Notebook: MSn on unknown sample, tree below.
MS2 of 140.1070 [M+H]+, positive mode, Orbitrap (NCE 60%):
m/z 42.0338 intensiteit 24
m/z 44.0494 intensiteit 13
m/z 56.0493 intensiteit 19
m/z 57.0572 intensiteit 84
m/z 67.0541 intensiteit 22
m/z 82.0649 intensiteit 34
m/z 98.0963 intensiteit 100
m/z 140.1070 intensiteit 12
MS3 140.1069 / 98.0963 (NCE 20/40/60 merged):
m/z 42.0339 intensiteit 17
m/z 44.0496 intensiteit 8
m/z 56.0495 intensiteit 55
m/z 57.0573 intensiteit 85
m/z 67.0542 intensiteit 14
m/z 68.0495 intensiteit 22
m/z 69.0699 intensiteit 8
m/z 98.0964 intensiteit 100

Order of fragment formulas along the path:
C8H14NO+, minus C2H2O gives C6H12N+
Q: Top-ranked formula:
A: C8H13NO
Q: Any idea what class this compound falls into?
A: Alkaloids and derivatives > Tropane alkaloids
Q: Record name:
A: (1R,5S)-8-methyl-8-azabicyclo[3.2.1]octan-3-one
Q: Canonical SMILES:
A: N1(C)C2CCC1CC(=O)C2
Q: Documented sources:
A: Hyoscyamus albus, Datura stramonium and others
